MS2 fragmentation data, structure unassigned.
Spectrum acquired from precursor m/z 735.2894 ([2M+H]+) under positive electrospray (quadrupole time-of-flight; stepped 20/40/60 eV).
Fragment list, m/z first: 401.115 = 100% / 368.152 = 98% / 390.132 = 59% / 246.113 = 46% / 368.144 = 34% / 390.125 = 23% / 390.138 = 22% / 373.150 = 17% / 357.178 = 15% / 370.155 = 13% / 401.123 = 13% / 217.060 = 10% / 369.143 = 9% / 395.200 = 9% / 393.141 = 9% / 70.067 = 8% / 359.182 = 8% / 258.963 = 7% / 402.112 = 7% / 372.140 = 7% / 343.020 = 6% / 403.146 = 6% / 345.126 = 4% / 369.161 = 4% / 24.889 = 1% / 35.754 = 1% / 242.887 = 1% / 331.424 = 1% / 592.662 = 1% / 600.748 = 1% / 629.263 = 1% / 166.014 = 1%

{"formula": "C21H21NO5", "groups": "carboxylic acid, amide, benzene ring, pyrrolidine", "name": "4-{3-[2-(1,3-dioxaindan-5-yl)pyrrolidin-1-yl]-3-oxopropyl}benzoic acid", "smiles": "O=C(O)c1ccc(CCC(=O)N2CCCC2c2ccc3c(c2)OCO3)cc1"}
